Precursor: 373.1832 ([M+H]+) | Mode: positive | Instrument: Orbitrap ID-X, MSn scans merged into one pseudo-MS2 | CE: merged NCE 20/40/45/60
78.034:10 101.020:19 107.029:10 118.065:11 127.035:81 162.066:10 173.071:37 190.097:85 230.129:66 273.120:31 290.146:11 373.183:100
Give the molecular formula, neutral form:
C20H22F2N4O
Label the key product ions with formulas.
290.146 C16H18F2N3+, 273.120 C16H15F2N2+, 230.129 C13H16N3O+, 190.097 C10H12N3O+, 173.071 C10H9N2O+, 162.066 C8H8N3O+, 127.035 C7H5F2+, 118.065 C8H8N+
Structural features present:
amide, secondary amine, benzene ring, pyridine, pyrrolidine, aryl fluoride
Putative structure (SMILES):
O=C(NC1CC1)c1ccc(N2CCC(NCc3ccc(F)c(F)c3)C2)nc1
What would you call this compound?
N-CYCLOPROPYL-6-(3-{[(3,4-DIFLUOROPHENYL)METHYL]AMINO}PYRROLIDIN-1-YL)PYRIDINE-3-CARBOXAMIDE
